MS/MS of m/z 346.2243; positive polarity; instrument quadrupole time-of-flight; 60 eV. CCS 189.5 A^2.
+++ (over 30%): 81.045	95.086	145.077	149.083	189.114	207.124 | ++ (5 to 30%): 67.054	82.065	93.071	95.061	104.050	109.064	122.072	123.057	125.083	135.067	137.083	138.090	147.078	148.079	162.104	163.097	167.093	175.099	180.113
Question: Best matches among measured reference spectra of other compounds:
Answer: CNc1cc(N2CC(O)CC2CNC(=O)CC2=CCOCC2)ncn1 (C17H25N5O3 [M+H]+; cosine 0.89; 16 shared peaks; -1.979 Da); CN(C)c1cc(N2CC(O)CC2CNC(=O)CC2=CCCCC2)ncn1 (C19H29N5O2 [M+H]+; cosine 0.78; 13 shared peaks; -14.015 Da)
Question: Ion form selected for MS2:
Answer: [M+H]+
Question: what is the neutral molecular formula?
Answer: C18H27N5O2
Question: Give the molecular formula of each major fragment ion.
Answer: 207.124 C10H15N4O+; 189.114 C10H13N4+; 167.093 C7H11N4O+; 163.097 C8H11N4+; 149.083 C7H9N4+; 123.057 C6H7N2O+; 95.086 C7H11+; 81.045 C4H5N2+
Question: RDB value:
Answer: 8
Question: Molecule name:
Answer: 2-(cyclohex-1-en-1-yl)-N-{[(2R,4R)-4-hydroxy-1-[6-(methylamino)pyrimidin-4-yl]pyrrolidin-2-yl]methyl}acetamide
Question: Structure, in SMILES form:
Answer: C1C(O)CC(CNC(=O)CC2=CCCCC2)N1c1cc(NC)ncn1
